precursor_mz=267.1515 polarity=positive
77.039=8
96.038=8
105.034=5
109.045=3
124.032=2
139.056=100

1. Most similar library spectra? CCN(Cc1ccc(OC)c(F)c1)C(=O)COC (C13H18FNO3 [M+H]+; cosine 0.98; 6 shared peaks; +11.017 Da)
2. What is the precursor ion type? [M+H]+
3. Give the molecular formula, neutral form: C14H19FN2O2
4. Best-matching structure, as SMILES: COc1ccc(CNC2CCCCNC2=O)cc1F
5. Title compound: 3-{[(3-fluoro-4-methoxyphenyl)methyl]amino}azepan-2-one
6. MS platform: Bruker timsTOF Pro 2
7. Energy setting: stepped 20/40/60 eV
